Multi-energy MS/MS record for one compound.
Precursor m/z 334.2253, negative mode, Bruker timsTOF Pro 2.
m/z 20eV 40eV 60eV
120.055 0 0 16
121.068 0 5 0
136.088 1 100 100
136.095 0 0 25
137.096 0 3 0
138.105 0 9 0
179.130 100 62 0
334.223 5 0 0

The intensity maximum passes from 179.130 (C9H15N4-) at low energy to 136.088 (C7H10N3-) at high energy.
{"adduct": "[M-H]-", "fragments": "179.130 C9H15N4-; 136.088 C7H10N3-; 120.055 C6H6N3-", "formula": "C17H29N5O2", "smiles": "O=C(NCC1CC(C)(C)CO1)N1CCn2c(C(C)C)nnc2C1C"}
